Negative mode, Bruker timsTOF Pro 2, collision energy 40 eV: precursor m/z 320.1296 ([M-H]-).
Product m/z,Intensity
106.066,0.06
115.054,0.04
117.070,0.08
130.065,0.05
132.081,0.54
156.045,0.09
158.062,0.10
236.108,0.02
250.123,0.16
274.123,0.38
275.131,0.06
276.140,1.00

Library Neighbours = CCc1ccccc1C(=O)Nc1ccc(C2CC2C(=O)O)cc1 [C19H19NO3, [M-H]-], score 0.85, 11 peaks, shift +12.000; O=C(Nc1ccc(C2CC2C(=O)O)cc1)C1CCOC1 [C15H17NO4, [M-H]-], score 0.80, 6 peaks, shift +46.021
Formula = C20H19NO3
Precursor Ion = C20H18NO3-
Smiles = O=C(Nc1ccc(C2CC2C(=O)O)cc1)c1ccc2c(c1)CCC2
